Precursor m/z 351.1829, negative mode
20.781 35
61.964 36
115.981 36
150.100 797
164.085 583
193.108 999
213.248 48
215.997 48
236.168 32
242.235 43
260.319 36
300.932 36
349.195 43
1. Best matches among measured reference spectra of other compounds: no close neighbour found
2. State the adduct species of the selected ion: [M-H]-
3. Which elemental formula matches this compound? C20H24N4O2
4. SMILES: CC1C(C(=O)N2CCC(c3nc(C(N)=O)c[nH]3)CC2)C1c1ccccc1
5. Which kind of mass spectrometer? Bruker timsTOF Pro 2
6. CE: 40 eV
7. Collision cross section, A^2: 204.8
